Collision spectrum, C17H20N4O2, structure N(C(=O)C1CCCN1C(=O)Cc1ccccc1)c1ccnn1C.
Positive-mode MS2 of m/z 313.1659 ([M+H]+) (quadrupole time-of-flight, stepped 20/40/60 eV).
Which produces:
[70.065:999] C4H8N+
[91.055:282] C7H7+
[98.072:324] C4H8N3+
[188.108:740] C12H14NO+
[195.124:83] C9H15N4O+
[216.103:519] C13H14NO2+
[313.167:399] C17H21N4O2+
